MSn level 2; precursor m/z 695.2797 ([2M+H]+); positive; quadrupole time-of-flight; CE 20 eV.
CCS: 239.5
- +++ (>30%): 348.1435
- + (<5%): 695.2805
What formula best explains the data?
C17H16F3N5
